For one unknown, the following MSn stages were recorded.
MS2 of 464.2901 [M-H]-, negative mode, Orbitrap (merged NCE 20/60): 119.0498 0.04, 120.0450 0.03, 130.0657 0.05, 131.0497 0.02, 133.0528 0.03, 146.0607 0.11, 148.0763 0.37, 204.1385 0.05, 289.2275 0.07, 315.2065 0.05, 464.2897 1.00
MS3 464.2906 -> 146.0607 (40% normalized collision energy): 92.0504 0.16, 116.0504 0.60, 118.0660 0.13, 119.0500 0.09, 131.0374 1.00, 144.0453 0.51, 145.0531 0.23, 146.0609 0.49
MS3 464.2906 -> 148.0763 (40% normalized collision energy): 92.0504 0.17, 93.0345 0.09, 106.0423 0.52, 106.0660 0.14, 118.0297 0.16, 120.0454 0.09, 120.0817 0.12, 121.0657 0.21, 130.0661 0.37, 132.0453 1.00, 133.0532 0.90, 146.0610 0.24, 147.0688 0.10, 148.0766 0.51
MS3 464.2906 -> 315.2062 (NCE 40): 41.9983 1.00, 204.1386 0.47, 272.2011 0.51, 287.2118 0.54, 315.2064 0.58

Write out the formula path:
C28H38N3O3- -(C19H30N2O2)-> C9H8NO-
C28H38N3O3- -(C19H28N2O2)-> C9H10NO-
C28H38N3O3- -(C9H11NO)-> C19H27N2O2-
Which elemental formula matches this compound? C28H39N3O3. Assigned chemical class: Piperidines / Phenylpiperidines. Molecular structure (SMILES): CC(C)C(CN1CCC(C)(c2cccc(O)c2)C(C)C1)NC(=O)C1Cc2ccc(O)cc2CN1. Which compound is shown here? JDTic.
